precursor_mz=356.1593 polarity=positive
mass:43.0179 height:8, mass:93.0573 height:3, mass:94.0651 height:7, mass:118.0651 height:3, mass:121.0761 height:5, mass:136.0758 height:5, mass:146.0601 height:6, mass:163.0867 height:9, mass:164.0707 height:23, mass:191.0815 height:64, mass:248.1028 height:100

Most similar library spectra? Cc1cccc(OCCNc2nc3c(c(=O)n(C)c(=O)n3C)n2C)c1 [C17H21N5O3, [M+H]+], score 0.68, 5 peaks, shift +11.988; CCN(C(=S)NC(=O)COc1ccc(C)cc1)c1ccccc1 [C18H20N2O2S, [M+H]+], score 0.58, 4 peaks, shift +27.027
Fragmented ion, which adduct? [M+H]+
Which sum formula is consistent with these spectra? C19H21N3O4
Fragment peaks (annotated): 248.1028 C12H14N3O3+, 191.0815 C10H11N2O2+, 163.0867 C9H11N2O+, 94.0651 C6H8N+, 93.0573 C6H7N+, 43.0179 C2H3O+
Can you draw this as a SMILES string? C(C)(=O)C1=C(c2ccc(OC)cc2)c2c(n(C)c(=O)n(C)c2=O)NC1C
Which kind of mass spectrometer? Orbitrap ID-X, MSn scans merged into one pseudo-MS2
Collision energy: stepped or merged NCE 15/20/40/60
